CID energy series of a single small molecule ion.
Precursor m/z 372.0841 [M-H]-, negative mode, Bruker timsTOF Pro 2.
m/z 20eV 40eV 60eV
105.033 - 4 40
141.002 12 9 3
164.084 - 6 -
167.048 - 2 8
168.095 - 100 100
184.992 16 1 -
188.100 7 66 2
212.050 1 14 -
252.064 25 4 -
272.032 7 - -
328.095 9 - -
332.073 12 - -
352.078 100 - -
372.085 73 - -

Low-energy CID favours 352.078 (C15H15FN3O4S-), whereas high-energy CID favours 168.095 (C8H11FN3-).
Q: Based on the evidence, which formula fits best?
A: C15H17F2N3O4S
Q: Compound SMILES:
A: C(C)(C)Cn1cc(NS(=O)(=O)c2cccc(C(=O)O)c2)c(C(F)F)n1
